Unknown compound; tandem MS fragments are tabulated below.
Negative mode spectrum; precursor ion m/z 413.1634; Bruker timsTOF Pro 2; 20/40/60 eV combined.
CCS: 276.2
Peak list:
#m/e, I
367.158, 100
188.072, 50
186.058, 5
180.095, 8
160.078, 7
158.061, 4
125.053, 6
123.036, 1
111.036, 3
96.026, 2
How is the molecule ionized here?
[M+HCOO]-
What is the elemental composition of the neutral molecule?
C20H21FN4O2
Candidate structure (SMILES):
CN1CC(C(=O)N2CCN(c3cncc(F)c3)CC2)c2ccccc2C1=O
